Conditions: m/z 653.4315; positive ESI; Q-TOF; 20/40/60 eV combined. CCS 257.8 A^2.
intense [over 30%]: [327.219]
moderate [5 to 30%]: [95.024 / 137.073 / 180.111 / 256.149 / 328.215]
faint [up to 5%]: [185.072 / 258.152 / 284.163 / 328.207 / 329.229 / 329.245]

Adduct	[2M+H]+
Formula	C19H26N4O
Smiles	CCC1CN(c2ccccc2)CCN1C(=O)c1ccn(C(C)C)n1
